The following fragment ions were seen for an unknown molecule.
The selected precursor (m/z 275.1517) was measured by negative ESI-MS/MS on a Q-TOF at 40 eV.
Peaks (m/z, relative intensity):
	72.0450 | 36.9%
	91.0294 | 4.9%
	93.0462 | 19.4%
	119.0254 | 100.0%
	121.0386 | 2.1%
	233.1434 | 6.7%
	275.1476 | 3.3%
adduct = [M-H]-
neutral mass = 276.1586
precursor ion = C14H19N4O2-
fragments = 119.0254 C6H3N2O-; 93.0462 C5H5N2-; 72.0450 C3H6NO-
formula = C14H20N4O2
rdbe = 7
groups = amide; urea; pyridine; piperidine
smiles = CC(=O)N(C)C1CCN(C(=O)Nc2ccncc2)CC1
